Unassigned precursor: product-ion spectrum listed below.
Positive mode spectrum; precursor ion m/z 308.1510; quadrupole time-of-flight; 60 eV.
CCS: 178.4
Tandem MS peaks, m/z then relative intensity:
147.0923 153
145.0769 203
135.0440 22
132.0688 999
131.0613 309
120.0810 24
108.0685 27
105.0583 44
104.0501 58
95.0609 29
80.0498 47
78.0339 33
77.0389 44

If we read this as [M+H]+, the neutral should be 308.1510 - 1.0073 = 307.1437 Da.
Neutral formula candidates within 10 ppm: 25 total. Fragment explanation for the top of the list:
C17H17N5O +1.3 ppm, 100%
C14H18FN5O2 -2.4 ppm, 100%
C15H22N3O2P -4.0 ppm, 100%
C16H22ClN3O -4.6 ppm, 100%
Tied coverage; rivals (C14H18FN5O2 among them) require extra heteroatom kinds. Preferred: C17H17N5O, +1.3 ppm, RDBE 12.
Top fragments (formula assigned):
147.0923 C9H11N2+, loss of C8H7N3O
145.0769 C9H9N2+, loss of C8H9N3O
132.0688 C8H8N2+, loss of C9H10N3O
131.0613 C8H7N2+, loss of C9H11N3O
105.0583 C7H7N+, loss of C10H11N4O
104.0501 C7H6N+, loss of C10H12N4O
80.0498 C5H6N+, loss of C12H12N4O
Answer: C17H17N5O, Cc1ccnc(C(NC(=O)Nc2ccc(C#N)cc2)C2CC2)n1
